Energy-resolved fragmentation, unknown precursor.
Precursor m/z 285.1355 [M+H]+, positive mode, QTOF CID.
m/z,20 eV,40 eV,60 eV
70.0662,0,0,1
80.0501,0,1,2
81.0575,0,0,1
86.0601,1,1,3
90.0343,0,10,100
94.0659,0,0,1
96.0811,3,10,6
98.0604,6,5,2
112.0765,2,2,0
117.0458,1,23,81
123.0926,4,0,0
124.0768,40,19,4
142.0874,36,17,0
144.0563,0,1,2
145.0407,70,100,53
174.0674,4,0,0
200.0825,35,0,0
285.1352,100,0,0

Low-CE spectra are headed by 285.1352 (C15H17N4O2+); high-CE spectra are headed by 90.0343 (C6H4N+).
Major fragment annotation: 200.0825 C11H10N3O+; 145.0407 C8H5N2O+; 124.0768 C7H10NO+; 117.0458 C7H5N2+; 96.0811 C6H10N+; 90.0343 C6H4N+
Molecular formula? C15H16N4O2
Name: 1-[1-(1H-indazole-7-carbonyl)azetidin-3-yl]pyrrolidin-2-one
SMILES: O=C(c1cccc2cn[nH]c12)N1CC(N2CCCC2=O)C1
